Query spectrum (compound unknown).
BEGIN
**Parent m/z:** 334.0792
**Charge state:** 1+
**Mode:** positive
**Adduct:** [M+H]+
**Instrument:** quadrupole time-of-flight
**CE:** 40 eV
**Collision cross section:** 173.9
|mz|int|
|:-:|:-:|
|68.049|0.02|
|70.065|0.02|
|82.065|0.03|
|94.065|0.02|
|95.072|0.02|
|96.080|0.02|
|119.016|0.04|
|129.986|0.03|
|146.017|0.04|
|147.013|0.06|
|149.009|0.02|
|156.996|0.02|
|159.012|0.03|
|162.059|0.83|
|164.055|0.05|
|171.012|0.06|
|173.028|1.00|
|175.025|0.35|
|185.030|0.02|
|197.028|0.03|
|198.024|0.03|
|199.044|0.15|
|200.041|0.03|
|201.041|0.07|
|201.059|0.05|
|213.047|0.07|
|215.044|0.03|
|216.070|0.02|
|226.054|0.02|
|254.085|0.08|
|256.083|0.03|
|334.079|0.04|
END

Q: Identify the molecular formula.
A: C13H17ClFN3O2S
Q: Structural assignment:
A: O=S1(=O)CCC(N2CCN(c3ncc(Cl)cc3F)CC2)C1
